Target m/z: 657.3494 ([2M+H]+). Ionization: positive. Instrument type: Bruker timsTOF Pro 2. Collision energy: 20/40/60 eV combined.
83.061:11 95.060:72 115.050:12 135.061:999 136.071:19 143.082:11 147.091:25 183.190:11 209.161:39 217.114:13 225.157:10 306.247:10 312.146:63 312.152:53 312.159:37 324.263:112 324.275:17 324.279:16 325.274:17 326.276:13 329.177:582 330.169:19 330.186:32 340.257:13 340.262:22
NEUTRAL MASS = 328.1699
FORMULA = C18H21FN4O
FRAGMENTS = 329.177 C18H22FN4O+, 135.061 C9H8F+, 95.060 C5H7N2+
RDBE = 10
SMILES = Cn1cc(C2NC(=O)CCC2NCC=Cc2ccc(F)cc2)cn1
